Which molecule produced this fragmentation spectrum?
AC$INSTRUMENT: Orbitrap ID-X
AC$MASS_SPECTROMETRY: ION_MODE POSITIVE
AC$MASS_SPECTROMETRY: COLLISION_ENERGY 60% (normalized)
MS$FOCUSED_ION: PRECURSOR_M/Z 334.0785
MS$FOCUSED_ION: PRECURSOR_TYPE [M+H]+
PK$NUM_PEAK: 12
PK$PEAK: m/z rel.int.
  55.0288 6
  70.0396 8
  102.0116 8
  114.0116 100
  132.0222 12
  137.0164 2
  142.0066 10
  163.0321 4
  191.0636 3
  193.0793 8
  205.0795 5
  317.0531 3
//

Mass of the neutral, [M+H]+ basis: 334.0785 - 1.0073 = 333.0712 Da
42 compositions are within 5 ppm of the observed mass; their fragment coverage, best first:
C13H17ClFN3O2S -0.5 ppm, 100%
C14H15N5OS2 -1.7 ppm, 100%
C11H13F2N5O3S +1.5 ppm, 98%
Tied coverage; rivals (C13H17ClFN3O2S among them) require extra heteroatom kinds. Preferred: C14H15N5OS2, -1.7 ppm, RDBE 10.
Can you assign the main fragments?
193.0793 C10H13N2S+, loss of C4H3N3OS
142.0066 C4H4N3OS+, loss of C10H12N2S
114.0116 C3H4N3S+, loss of C11H12N2OS
102.0116 C2H4N3S+, loss of C12H12N2OS
70.0396 C2H4N3+, loss of C12H12N2OS2
Output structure CC1CCc2c(sc(NC(=O)CSc3ncn[nH]3)c2C#N)C1, formula C14H15N5OS2.
